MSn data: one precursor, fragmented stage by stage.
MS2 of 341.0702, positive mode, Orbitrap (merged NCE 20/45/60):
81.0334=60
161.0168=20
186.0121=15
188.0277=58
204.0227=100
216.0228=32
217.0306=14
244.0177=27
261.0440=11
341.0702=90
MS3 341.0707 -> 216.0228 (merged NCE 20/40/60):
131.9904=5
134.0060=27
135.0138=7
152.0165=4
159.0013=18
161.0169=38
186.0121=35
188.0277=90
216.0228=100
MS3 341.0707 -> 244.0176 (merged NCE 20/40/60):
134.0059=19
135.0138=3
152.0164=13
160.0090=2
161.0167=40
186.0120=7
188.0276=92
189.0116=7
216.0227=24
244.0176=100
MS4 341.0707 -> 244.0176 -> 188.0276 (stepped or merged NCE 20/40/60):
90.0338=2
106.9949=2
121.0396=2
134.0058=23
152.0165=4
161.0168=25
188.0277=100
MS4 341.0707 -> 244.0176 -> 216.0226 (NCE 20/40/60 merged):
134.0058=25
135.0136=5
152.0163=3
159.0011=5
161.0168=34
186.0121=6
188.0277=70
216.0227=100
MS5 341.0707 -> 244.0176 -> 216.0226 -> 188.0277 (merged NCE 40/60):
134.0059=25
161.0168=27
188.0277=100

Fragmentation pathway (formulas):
C16H13N4O3S+ -(C6H7NO2)-> C10H6N3OS+
C16H13N4O3S+ -(C5H7NO)-> C11H6N3O2S+ -(C2O2)-> C9H6N3S+
C16H13N4O3S+ -(C5H7NO)-> C11H6N3O2S+ -(CO)-> C10H6N3OS+ -(CO)-> C9H6N3S+
{"adduct": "[M+H]+", "formula": "C16H12N4O3S", "smiles": "O=C(Cn1cnc2c(sc3ncccc32)c1=O)NCc1ccco1"}
